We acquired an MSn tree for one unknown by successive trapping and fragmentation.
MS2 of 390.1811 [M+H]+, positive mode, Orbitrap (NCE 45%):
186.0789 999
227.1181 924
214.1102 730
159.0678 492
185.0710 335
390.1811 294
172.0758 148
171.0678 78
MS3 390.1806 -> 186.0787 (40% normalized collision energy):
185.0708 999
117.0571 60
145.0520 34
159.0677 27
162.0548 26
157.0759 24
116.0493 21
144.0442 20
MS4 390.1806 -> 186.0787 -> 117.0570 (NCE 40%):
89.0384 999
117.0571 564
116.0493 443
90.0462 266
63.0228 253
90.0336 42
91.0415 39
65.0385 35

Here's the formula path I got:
C23H24N3O3+ -(C12H14NO2)-> C11H10N2O+ -(C3H3NO)-> C8H7N+
Q: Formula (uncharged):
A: C23H23N3O3
Q: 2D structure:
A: CC(=O)c1ccc(NC(=O)COc2cccc3ccc(N4CCCC4)nc23)cc1
